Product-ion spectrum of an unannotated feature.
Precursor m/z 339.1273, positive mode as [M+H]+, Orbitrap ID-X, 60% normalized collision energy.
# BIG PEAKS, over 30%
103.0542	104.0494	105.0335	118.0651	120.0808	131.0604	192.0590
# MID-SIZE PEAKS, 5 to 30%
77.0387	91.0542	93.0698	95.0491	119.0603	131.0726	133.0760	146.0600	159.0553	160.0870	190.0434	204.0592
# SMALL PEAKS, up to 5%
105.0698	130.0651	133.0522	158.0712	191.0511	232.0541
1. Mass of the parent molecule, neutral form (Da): 338.1201
2. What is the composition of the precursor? C18H19N4OS+
3. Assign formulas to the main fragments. 192.0590 C9H10N3S+; 190.0434 C9H8N3S+; 160.0870 C9H10N3+; 120.0808 C8H10N+; 118.0651 C8H8N+; 105.0335 C7H5O+; 104.0494 C7H6N+; 93.0698 C7H9+
4. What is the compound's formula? C18H18N4OS
5. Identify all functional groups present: amide; thioether; benzene ring
6. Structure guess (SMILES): Cc1ccc(NC(=O)CSc2nnc(-c3ccccc3)n2C)cc1
